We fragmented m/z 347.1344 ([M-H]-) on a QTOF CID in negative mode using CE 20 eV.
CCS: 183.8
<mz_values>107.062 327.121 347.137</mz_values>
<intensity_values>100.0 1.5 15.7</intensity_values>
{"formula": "C17H21FN4OS", "fragments": "107.062 C6H7N2-", "smiles": "Cc1ccncc1NC(=O)NCC1CC(F)CN1Cc1cccs1", "name": "3-{[(2S,4S)-4-fluoro-1-[(thiophen-2-yl)methyl]pyrrolidin-2-yl]methyl}-1-(4-methylpyridin-3-yl)urea"}
